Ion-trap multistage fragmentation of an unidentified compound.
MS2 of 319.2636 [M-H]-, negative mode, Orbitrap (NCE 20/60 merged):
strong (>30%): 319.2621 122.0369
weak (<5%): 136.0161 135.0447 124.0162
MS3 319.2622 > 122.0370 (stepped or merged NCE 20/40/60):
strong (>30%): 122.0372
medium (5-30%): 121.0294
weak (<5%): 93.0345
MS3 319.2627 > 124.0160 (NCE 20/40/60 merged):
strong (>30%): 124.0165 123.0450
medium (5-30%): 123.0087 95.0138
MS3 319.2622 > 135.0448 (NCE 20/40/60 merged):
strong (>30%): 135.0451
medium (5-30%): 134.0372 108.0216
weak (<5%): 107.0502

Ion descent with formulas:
C21H35O2- -(C14H29)-> C7H6O2-
C21H35O2- -(C13H28)-> C8H7O2-
Formula: C21H36O2. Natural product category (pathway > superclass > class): Polyketides > Aromatic polyketides. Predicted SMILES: CCCCCCCCCCCCCCCc1cccc(O)c1O. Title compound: 3-Pentadecylcatechol. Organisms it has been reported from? Gluta usitata.
